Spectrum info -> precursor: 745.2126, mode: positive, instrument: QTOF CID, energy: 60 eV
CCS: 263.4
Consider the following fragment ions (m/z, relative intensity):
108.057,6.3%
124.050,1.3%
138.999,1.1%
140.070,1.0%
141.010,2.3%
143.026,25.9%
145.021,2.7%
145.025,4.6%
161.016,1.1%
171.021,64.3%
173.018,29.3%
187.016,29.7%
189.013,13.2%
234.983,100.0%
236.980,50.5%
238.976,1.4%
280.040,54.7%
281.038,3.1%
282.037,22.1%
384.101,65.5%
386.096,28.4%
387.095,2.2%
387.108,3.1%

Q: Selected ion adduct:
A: [2M+Na]+
Q: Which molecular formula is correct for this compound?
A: C16H24ClNO4S
Q: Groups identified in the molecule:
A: methoxy, sulfonamide, benzene ring, aryl chloride
Q: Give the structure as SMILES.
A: CCN(C1CCCCC1)S(=O)(=O)c1cc(OC)c(Cl)cc1OC
